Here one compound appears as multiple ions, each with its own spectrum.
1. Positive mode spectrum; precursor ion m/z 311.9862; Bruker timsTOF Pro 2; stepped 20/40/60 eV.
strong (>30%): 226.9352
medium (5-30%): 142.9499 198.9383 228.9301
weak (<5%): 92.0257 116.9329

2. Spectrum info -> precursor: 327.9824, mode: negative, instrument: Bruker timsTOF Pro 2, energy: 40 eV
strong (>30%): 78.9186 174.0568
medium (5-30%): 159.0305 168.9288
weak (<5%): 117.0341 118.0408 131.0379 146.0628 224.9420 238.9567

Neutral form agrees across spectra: 328.9895 from 311.9862 as [M+H-H2O]+; 328.9897 from 327.9824 as [M-H]-.
Formula: C12H12BrNO5
Fragments: from the [M+H-H2O]+ precursor, 226.9352 C8H4BrO3+; 198.9383 C7H4BrO2+; 142.9499 C5H4Br+; 92.0257 C6H4O+
Smiles: O=C(O)C(C)N(C)C(=O)c1cc(Br)c2c(c1)OCO2
